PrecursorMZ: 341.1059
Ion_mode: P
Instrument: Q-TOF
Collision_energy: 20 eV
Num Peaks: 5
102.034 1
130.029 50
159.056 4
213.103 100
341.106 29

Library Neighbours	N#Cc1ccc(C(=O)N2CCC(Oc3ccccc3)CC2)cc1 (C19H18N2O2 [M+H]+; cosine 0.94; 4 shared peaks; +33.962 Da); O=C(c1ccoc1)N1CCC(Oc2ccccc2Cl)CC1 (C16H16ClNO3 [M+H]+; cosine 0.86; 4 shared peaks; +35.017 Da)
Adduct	[M+H]+
Formula	C19H17ClN2O2
Fragments	213.103 C13H13N2O+, 159.056 C9H7N2O+, 130.029 C8H4NO+
Groups	amide; nitrile; benzene ring; piperidine; aryl chloride
Smiles	N#Cc1cccc(C(=O)N2CCC(Oc3ccccc3Cl)CC2)c1
